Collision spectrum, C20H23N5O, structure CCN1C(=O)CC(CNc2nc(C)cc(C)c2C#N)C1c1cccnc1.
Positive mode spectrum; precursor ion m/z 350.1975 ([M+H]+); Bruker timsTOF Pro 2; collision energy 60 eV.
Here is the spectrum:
strong (>30%): 104.050 118.066 131.062 160.088
medium (5-30%): 77.039 117.058 130.066 133.077
Collision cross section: 187.3
